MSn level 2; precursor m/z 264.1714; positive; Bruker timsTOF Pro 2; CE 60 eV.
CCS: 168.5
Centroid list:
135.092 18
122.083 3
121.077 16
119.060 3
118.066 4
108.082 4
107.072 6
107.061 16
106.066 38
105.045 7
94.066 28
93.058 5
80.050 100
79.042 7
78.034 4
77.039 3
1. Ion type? [M+H]+
2. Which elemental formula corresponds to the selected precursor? C14H22N3O2+
3. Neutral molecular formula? C14H21N3O2
4. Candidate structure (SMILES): CC(c1ccncc1)N(C)C(=O)NC1CCOCC1
